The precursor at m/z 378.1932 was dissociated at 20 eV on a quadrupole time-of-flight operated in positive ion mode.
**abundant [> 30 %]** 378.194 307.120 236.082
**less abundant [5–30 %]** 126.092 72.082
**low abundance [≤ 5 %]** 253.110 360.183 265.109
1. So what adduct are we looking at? [M+H]+
2. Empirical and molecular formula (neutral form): C21H23N5O2
3. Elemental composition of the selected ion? C21H24N5O2+
4. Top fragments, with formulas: 307.120 C17H15N4O2+; 236.082 C14H10N3O+; 126.092 C7H12NO+; 72.082 C4H10N+
5. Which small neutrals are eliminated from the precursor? C4H9N (pyrrolidine) to 307.120
6. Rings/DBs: 13
7. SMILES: O=C(NCCC(=O)N1CCCC1)c1cnc2c(cnn2Cc2ccccc2)c1
